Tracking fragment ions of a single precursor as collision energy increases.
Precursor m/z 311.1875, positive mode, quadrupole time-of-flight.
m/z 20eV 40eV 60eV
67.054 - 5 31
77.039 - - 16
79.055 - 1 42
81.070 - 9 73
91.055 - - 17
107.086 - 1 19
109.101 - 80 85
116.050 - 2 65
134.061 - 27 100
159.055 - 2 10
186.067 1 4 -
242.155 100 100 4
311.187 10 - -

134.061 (C8H8NO+) becomes the base peak at high energy, while 242.155 (C16H20NO+) holds that role at low energy.
Which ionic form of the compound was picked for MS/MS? [M+H]+. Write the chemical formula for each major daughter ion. 242.155 C16H20NO+; 134.061 C8H8NO+; 116.050 C8H6N+; 109.101 C8H13+; 107.086 C8H11+; 91.055 C7H7+; 81.070 C6H9+; 79.055 C6H7+. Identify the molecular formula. C18H22N4O. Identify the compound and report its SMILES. O=C(NCC12CCC(CC1)C2)c1ccccc1Cn1cncn1.
